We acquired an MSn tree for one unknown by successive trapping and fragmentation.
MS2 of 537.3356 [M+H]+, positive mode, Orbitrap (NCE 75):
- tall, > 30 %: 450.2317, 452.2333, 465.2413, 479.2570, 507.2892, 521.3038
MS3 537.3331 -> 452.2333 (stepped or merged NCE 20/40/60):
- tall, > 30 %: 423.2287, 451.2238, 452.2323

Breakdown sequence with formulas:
C33H41N6O+ -(C6H13)-> C27H28N6O+
{"formula": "C33H40N6O", "class": "Organoheterocyclic compounds > Benzimidazoles > Phenylbenzimidazoles", "smiles": "CN1CCN(c2ccc3nc(-c4ccc5nc(-c6cc(C(C)(C)C)c(O)c(C(C)(C)C)c6)[nH]c5c4)[nH]c3c2)CC1"}
